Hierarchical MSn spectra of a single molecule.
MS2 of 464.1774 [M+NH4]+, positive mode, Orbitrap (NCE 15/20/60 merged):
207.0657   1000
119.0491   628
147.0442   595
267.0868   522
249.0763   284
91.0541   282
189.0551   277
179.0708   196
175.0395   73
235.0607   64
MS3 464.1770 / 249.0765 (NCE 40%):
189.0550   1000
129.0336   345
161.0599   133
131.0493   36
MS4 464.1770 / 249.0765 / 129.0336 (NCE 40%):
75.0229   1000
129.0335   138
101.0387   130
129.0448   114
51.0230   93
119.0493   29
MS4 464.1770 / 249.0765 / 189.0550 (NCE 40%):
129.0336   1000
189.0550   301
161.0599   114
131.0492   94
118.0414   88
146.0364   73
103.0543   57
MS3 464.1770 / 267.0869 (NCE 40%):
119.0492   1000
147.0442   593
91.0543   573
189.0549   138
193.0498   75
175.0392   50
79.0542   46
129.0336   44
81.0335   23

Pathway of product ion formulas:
C19H30NO12+, minus C6H17NO7 gives C13H13O5+, minus C4H8O4 gives C9H5O+
C19H30NO12+, minus C6H17NO7 gives C13H13O5+, minus C2H4O2 gives C11H9O3+
C19H30NO12+, minus C6H15NO6 gives C13H15O6+
Formula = C19H26O12
Np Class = Terpenoids / Monoterpenoids / Iridoids monoterpenoids
Smiles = COC(=O)C1=COC(OC2OC(CO)C(O)C(O)C2O)C2C(COC(C)=O)=CC(O)C12
Name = Daphylloside
Main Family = Rubiaceae
